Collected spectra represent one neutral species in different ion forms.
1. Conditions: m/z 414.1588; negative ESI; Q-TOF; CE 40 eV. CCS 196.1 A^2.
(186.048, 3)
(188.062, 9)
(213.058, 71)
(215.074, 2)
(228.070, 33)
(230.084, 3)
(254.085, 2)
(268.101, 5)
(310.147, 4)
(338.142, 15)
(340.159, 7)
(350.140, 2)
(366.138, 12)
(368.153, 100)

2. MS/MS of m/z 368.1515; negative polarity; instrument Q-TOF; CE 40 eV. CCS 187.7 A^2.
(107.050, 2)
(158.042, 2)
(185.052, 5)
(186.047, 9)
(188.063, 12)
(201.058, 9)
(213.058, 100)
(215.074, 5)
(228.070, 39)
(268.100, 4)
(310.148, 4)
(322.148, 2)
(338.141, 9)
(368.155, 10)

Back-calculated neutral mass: 369.1606 from 414.1588 as [M+HCOO]-; 369.1588 from 368.1515 as [M-H]-.
Molecular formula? C19H20FN5O2. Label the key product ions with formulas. from the [M+HCOO]- precursor, 368.153 C19H19FN5O2-; 340.159 C18H19FN5O-; 338.142 C18H17FN5O-; 228.070 C11H7FN5-; 213.058 C11H6FN4-. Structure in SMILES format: OC1C2CC(CNc3ccc4nnc(-c5ccc(F)cc5)n4n3)C(C2)C1O.
